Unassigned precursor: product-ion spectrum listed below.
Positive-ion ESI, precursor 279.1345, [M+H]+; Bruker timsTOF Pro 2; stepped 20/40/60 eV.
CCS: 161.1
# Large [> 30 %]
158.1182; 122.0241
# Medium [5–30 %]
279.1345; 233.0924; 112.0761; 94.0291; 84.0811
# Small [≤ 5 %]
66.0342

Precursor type [M+H]+; M(neutral) = 279.1345 - 1.0073 = 278.1272 Da.
19 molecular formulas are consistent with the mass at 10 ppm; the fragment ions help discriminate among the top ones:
C14H18N2O4 +2.0 ppm, 100%
C11H19FN2O5 -2.1 ppm, 28%
C12H20F2N2OS +2.8 ppm, 30%
C9H19ClN6O2 +5.1 ppm, 33%
C8H19N6O3P +5.7 ppm, 47%
best_formula=C14H18N2O4 ppm_error=+2.0 rdbe=7
Proposed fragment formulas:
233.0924 C12H13N2O3+, loss of ethanol (C2H6O)
158.1182 C8H16NO2+, loss of C6H3NO2
122.0241 C6H4NO2+, loss of C8H15NO2
94.0291 C5H4NO+, loss of C9H15NO3
84.0811 C5H10N+, loss of C9H9NO4; tetrahydropyridinium (piperidine type)
Substructures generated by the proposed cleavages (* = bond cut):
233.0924 *C(=O)C1CCCN(C(=O)c2cccnc2O)C1
158.1182 *N1CCCC(C(=O)OCC)C1
122.0241 *C(=O)c1cccnc1O
94.0291 *c1cccnc1O
Output: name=ethyl 1-(2-hydroxypyridine-3-carbonyl)piperidine-3-carboxylate; formula=C14H18N2O4; smiles=CCOC(=O)C1CCCN(C(=O)c2cccnc2O)C1
